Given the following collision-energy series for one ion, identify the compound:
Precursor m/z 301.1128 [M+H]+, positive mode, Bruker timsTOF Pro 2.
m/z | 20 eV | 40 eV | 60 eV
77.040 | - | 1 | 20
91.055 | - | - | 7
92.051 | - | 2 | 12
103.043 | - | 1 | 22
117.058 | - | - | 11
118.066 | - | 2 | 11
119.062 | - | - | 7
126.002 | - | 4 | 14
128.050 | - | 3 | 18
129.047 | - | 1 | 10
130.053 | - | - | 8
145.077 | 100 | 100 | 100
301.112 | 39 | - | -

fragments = 145.077 C9H9N2+; 129.047 C5H9N2S+; 128.050 C9H6N+; 126.002 C5H4NOS+; 77.040 C6H5+
formula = C15H16N4OS
smiles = s1cc(C(=O)N(C)Cc2nc3ccccc3n2C)nc1C
name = N,2-dimethyl-N-[(1-methyl-1H-1,3-benzodiazol-2-yl)methyl]-1,3-thiazole-4-carboxamide
